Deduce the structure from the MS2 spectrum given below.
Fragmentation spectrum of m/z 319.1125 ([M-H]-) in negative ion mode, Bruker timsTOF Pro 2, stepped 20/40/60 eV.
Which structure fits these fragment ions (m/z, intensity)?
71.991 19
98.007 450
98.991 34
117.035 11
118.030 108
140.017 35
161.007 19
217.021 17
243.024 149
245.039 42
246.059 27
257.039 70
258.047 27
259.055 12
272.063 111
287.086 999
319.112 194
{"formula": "C16H20N2O3S", "smiles": "CCOc1ccc(C(COC)NC(=O)c2csnc2C)cc1"}
